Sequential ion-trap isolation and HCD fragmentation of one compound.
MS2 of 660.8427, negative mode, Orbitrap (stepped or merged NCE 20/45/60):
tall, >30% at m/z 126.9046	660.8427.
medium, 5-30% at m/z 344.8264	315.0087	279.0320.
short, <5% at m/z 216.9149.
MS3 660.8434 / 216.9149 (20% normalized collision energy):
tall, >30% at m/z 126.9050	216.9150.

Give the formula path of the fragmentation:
C22H13Cl2I2N2O2-, minus C16H11Cl2IN2O gives C6H2IO-
Adduct	[M-H]-
Formula	C22H14Cl2I2N2O2
Class	Benzenoids > Benzene and substituted derivatives > Diphenylacetonitriles
Smiles	Cc1cc(C(C#N)c2ccc(Cl)cc2)c(Cl)cc1NC(=O)c1cc(I)cc(I)c1O
Name	Closantel
